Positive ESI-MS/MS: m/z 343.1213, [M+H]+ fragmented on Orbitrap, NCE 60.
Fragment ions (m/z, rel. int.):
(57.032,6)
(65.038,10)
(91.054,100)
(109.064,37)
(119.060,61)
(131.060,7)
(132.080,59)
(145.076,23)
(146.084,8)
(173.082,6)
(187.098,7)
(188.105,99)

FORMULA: C17H18N4O2S
NAME: 3-(3,4-DIMETHYLPHENYL)-1-(4-METHYLBENZENESULFONYL)-1H-1,2,4-TRIAZOL-5-AMINE
SMILES: Cc1ccc(S(=O)(=O)n2nc(-c3ccc(C)c(C)c3)nc2N)cc1
